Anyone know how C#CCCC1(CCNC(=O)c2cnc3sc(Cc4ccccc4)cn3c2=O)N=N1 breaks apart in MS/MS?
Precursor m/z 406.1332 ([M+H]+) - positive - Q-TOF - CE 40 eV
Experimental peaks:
MEDIUM (5 to 30%):
147.0267 203.0455 271.0366
TALL (over 30%):
201.0486 269.0383 [C14H9N2O2S+]
Collision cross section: 199.5
